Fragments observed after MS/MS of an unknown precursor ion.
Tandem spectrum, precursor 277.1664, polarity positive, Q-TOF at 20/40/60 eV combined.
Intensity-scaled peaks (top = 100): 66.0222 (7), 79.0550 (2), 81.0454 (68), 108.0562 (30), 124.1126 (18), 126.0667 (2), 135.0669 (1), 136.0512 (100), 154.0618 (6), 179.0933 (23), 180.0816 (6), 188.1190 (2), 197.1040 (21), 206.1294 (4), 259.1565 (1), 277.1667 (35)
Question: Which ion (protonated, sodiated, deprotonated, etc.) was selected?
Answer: [M+H]+
Question: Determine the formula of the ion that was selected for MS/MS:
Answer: C14H21N4O2+
Question: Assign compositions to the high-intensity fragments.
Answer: 206.1294 C11H16N3O+, 197.1040 C8H13N4O2+, 179.0933 C8H11N4O+, 136.0512 C6H6N3O+, 124.1126 C8H14N+, 108.0562 C5H6N3+, 81.0454 C4H5N2+
Question: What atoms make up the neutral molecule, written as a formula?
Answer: C14H20N4O2
Question: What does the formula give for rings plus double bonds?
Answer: 7
Question: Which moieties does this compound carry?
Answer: amide; morpholine
Question: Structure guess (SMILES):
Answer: CNc1cnc(C(=O)N2CCOC3(CCCC3)C2)cn1
